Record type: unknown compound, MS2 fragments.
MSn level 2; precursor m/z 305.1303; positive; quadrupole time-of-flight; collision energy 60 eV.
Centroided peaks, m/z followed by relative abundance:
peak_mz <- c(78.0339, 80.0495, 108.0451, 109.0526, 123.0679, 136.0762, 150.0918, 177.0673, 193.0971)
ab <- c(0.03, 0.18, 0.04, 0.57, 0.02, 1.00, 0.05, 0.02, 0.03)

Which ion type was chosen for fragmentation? [M+H]+
Proposed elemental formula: C16H17FN2O3
Which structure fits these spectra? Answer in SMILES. CC(CNC(=O)c1ccn(C)c(=O)c1)Oc1ccccc1F
